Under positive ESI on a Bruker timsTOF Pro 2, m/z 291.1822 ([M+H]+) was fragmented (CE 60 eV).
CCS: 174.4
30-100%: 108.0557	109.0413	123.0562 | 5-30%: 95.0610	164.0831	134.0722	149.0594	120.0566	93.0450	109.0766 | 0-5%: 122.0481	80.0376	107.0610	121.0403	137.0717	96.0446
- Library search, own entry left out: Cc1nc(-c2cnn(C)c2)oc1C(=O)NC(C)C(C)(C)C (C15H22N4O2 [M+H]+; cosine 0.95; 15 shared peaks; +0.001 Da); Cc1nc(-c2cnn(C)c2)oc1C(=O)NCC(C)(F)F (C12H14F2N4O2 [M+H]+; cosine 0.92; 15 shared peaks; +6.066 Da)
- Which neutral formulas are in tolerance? C8H22N10S (-0.1 ppm), C15H22N4O2 (+2.2 ppm), C10H23ClN8 (+5.2 ppm), C14H26O6 (+6.8 ppm), C8H19FN10O (+7.5 ppm); 11 CHNOPSFCl formulas within 10 ppm
- Predicted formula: C15H22N4O2
- Structure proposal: CCN(C(=O)c1oc(-c2cnn(C)c2)nc1C)C(C)(C)C
